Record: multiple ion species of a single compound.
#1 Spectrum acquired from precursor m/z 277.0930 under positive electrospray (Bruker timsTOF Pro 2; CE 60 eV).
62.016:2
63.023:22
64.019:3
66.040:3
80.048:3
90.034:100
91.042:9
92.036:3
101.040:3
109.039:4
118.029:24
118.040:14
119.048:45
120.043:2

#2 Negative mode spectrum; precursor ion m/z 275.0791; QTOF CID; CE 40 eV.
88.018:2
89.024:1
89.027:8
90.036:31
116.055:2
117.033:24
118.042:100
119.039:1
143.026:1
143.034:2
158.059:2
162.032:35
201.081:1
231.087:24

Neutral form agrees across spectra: 276.0857 from 277.0930 as [M+H]+; 276.0864 from 275.0791 as [M-H]-.
State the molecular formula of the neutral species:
C12H12N4O4
Main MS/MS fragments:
from the [M+H]+ precursor, 118.040 C6H4N3+
Structure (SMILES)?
O=C(O)C1COCCN1C(=O)c1ccc2[nH]nnc2c1
